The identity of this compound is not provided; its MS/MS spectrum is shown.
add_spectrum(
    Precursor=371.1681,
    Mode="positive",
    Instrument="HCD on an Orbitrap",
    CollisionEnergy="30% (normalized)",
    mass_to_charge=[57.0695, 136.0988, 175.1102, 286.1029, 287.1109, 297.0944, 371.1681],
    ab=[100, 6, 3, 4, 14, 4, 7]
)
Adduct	[M+H]+
Neutral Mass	370.1617
Precursor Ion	C17H22F3N4O2+
Fragments	287.1109 C12H14F3N4O+, 136.0988 C8H12N2+, 57.0695 C4H9+
Diagnostic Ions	57.0695 = butyl cation
Formula	C17H21F3N4O2
Rdbe	8
Groups	amide; aniline nitrogen; benzene ring; trifluoromethyl
Smiles	CN(C)c1ccc(NC(=O)C(C)(C)C)c(Cc2nnc(C(F)(F)F)o2)c1
